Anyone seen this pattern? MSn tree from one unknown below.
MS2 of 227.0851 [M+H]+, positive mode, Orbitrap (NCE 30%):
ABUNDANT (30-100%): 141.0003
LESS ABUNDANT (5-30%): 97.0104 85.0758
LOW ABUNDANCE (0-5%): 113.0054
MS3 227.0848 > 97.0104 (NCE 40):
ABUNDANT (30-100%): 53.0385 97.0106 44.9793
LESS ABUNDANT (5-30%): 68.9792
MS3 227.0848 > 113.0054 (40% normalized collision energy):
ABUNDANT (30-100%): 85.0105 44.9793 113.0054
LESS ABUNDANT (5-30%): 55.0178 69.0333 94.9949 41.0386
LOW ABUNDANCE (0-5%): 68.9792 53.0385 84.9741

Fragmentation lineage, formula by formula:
C10H15N2O2S+ -(C5H10N2O2)-> C5H5S+
C10H15N2O2S+ -(C5H10N2O)-> C5H5OS+
formula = C10H14N2O2S
smiles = O=C(O)c1ccc(CN2CCNCC2)s1
